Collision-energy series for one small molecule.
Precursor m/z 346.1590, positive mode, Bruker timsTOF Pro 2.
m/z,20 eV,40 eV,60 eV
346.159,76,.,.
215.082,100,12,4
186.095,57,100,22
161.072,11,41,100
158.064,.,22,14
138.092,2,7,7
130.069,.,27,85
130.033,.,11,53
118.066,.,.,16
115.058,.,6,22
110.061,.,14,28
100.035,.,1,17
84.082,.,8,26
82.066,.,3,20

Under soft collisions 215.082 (C12H11N2O2+) leads; under hard collisions 161.072 (C9H9N2O+) leads.
1. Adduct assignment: [M+H]+
2. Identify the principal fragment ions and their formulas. 215.082 C12H11N2O2+; 186.095 C9H16NOS+; 161.072 C9H9N2O+; 158.064 C7H12NOS+; 130.069 C6H12NS+; 130.033 C5H8NOS+; 118.066 C8H8N+; 115.058 C6H11S+
3. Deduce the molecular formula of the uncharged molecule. C18H23N3O2S
4. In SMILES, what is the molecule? CSC1CCN(C(=O)CCn2cnc3c(C)cccc3c2=O)CC1
